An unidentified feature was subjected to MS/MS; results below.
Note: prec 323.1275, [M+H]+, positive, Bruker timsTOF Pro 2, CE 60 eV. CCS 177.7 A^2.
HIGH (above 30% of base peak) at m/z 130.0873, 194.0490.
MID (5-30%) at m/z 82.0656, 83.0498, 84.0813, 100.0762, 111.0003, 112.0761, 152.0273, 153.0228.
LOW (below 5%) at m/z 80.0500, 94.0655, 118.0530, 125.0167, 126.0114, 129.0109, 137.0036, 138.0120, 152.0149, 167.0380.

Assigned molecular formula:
C15H19ClN4O2
Structural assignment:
Cn1c(CN2CC(O)CC2CO)nnc1-c1ccc(Cl)cc1
